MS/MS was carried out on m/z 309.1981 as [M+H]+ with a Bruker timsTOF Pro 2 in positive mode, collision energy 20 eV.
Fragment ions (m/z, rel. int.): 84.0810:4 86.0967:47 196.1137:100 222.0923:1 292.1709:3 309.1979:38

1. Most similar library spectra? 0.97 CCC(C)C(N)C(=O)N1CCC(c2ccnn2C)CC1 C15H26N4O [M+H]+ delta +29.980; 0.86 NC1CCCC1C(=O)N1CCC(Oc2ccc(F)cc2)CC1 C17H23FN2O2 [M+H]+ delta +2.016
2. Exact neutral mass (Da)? 308.1900
3. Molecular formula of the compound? C17H25FN2O2
4. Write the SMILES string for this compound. CC(C)CC(N)C(=O)N1CCC(Oc2ccc(F)cc2)CC1
